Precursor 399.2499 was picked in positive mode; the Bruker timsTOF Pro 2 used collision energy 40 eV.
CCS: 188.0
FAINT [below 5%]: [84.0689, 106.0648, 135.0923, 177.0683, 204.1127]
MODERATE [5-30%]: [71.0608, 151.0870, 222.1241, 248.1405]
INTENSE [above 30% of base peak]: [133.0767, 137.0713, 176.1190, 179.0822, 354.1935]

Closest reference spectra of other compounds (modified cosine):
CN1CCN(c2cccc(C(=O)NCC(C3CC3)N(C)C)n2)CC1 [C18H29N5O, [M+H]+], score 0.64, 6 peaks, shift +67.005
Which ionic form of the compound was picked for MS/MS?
[M+H]+
Formula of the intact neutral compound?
C21H30N6O2
For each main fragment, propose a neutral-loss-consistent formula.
354.1935 C19H24N5O2+, 248.1405 C13H18N3O2+, 222.1241 C11H16N3O2+, 179.0822 C9H11N2O2+, 176.1190 C10H14N3+, 151.0870 C8H11N2O+, 137.0713 C7H9N2O+, 133.0767 C8H9N2+
From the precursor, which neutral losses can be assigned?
C2H7N (dimethylamine or ethylamine) to 354.1935
Translate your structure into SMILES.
Cc1nc(C)c(CCC(=O)N2CCN(c3ccc(CN(C)C)cn3)CC2)c(=O)[nH]1
